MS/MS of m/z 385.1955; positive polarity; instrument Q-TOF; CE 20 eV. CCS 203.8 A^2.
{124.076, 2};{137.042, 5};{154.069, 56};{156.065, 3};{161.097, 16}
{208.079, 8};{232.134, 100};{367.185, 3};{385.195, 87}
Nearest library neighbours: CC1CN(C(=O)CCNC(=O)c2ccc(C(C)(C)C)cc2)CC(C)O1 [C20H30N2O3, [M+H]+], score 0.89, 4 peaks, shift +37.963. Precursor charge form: [M+H]+. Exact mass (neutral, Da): 384.1871. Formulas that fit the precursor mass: C22H28N2O2S (+2.8 ppm), C17H28F4N2OS (+6.2 ppm), C24H29ClO2 (+6.8 ppm); 79 CHNOPSFCl formulas within 10 ppm. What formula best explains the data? C22H28N2O2S. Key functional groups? amide; benzene ring; pyrrolidine; thiophene. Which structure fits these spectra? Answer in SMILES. c1csc(C2CCCN2C(=O)CCNC(=O)c2ccc(C(C)(C)C)cc2)c1.
